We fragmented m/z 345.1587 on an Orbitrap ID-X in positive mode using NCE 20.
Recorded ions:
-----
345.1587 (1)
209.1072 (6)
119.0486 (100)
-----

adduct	[M+H]+
neutral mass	344.1525
precursor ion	C22H21N2O2+
fragments	209.1072 C14H13N2+, 119.0486 C8H7O+
formula	C22H20N2O2
groups	amide; benzene ring
smiles	Cc1ccccc1C(=O)Nc1ccccc1NC(=O)c1ccccc1C
